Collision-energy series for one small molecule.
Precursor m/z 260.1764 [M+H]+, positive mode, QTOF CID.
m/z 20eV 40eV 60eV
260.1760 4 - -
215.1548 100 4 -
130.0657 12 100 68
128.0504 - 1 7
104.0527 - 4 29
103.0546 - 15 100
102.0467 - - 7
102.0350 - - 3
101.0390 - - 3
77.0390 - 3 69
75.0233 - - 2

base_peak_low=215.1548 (C14H19N2+); base_peak_high=103.0546 (C8H7+)
1. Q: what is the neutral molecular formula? C15H21N3O
2. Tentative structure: Cc1cc(CNC(C)(C(N)=O)C(C)C)ccc1C#N
3. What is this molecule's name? 2-{[(4-cyano-3-methylphenyl)methyl]amino}-2,3-dimethylbutanamide
